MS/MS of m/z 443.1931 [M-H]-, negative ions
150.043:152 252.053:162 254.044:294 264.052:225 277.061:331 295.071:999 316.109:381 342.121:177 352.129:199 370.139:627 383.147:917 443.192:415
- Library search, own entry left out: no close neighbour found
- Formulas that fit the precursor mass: C16H29FN10S2 (+0.4 ppm), C22H28N4O6 (-1.1 ppm), C15H33FN6O4S2 (+3.4 ppm); 79 CHNOPSFCl formulas within 5 ppm
- Assigned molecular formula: C22H28N4O6
- Calculated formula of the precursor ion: C22H27N4O6-
- Class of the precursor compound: Anthraquinones
- SMILES: O=C1c2c(O)ccc(O)c2C(=O)c2c(NCCNCCO)ccc(NCCNCCO)c21
- What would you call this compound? mitoxantrone
- Which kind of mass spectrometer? Orbitrap ID-X, MSn scans merged into one pseudo-MS2
- CE: merged NCE 20/30/40/60
